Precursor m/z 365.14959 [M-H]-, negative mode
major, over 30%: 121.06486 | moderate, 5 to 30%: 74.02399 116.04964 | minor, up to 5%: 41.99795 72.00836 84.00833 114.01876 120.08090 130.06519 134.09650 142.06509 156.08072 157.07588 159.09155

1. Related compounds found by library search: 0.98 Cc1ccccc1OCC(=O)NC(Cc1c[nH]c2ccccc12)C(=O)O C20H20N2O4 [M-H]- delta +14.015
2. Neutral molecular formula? C21H22N2O4
3. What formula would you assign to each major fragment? 142.06509 C10H8N-; 121.06486 C8H9O-; 120.08090 C8H10N-; 116.04964 C8H6N-; 114.01876 C4H4NO3-; 74.02399 C2H4NO2-; 72.00836 C2H2NO2-; 41.99795 CNO-
4. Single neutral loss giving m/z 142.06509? C11H13NO4
5. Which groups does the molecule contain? carboxylic acid, amide, benzene ring, indole
6. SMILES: C(c1c[nH]c2ccccc12)C(NC(=O)COc1cc(C)ccc1C)C(=O)O
7. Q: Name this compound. 2-[2-(2,5-dimethylphenoxy)acetamido]-3-(1H-indol-3-yl)propanoicacid
8. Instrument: Orbitrap ID-X
9. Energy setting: 60% (normalized)
